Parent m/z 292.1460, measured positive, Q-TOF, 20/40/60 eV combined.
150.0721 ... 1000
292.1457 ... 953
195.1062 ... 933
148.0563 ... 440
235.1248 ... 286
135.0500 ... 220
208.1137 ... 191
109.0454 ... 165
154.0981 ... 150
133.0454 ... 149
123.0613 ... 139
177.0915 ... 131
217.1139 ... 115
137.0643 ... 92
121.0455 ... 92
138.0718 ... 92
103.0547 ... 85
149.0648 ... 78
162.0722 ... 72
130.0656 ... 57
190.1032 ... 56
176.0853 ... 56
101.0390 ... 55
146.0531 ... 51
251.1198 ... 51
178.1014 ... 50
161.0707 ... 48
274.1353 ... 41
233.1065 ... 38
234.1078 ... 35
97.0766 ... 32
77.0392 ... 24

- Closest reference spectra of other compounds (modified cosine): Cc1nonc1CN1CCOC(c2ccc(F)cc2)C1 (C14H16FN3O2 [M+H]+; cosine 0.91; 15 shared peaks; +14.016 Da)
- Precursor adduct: [M+H]+
- Elemental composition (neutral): C15H18FN3O2
- What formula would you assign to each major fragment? 208.1137 C12H15FNO+, 195.1062 C11H14FNO+, 150.0721 C9H9FN+, 148.0563 C9H7FN+, 135.0500 C8H6FN+
- Connectivity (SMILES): Cc1nonc1CN1CC(C)OC(c2ccc(F)cc2)C1
